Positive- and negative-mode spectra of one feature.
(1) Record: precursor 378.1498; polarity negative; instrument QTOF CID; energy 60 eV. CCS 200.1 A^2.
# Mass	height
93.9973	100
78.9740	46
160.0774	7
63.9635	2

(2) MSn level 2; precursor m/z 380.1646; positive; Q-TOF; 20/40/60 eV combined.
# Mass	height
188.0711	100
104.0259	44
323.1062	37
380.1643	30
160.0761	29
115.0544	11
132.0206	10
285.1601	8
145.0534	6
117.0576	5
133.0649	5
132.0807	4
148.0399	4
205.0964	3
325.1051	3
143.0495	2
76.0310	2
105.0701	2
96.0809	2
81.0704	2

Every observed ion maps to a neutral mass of 379.1571 from 378.1498 as [M-H]-, 379.1573 from 380.1646 as [M+H]+.
Question: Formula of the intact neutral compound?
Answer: C18H25N3O4S
Question: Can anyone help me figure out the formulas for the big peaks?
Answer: from the [M+H]+ precursor, 323.1062 C15H19N2O4S+, 285.1601 C17H21N2O2+, 188.0711 C11H10NO2+, 160.0761 C10H10NO+, 145.0534 C9H7NO+
Question: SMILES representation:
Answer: CS(=O)(=O)NC1CCCCC1NC(=O)c1ccc(C(=O)NC2CC2)cc1
